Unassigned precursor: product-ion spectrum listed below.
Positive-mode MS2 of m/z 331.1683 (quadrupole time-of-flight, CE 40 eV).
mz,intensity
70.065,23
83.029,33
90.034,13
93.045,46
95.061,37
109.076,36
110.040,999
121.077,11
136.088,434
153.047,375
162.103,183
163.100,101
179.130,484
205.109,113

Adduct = [M+H]+
Formula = C16H19FN6O
Smiles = Cc1nccc(N2CCN(C(=O)NCc3ncccc3F)CC2)n1
